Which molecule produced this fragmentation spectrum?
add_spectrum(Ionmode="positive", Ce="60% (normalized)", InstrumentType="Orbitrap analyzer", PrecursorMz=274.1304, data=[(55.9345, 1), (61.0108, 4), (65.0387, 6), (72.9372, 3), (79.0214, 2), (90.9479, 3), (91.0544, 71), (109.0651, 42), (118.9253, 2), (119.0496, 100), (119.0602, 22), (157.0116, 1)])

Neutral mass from [M+H]+: 274.1304 - 1.0073 = 273.1231 Da.
Formula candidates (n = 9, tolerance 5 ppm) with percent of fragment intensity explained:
C13H15N5O2 +2.0 ppm, 94%
C10H16FN5O3 -2.2 ppm, 94%
C13H23NOS2 +3.7 ppm, 49%
C11H20N3O3P -4.0 ppm, 94%
Rather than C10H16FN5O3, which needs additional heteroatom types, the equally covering C13H15N5O2 is selected (+2.0 ppm, RDBE 9).
Can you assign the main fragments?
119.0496 C8H7O+, loss of C5H9N5O
91.0544 C7H7+, loss of C6H9N5O2
Substructure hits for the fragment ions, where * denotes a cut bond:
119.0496 *C(=O)c1ccc(C)cc1
91.0544 *c1ccc(C)cc1
Answer: C13H15N5O2, Cc1ccc(C(=O)N2CCOC(c3nn[nH]n3)C2)cc1
